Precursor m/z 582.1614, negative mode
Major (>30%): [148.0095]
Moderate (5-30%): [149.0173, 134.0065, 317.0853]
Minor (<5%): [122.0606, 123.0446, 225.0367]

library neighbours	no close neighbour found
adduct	[M-H]-
neutral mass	583.1712
formula	C31H29N5O3S2
fragments	149.0173 C7H5N2S-, 148.0095 C7H4N2S-, 134.0065 C7H4NS-, 122.0606 C7H8NO-
class	Tetralins
smiles	NCc1ccc(OCCCc2sc(-c3ccc4c(c3)C(=NNc3nc5ccccc5s3)CCC4)nc2C(=O)O)cc1
instrument	Orbitrap ID-X
collision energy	60% (normalized)
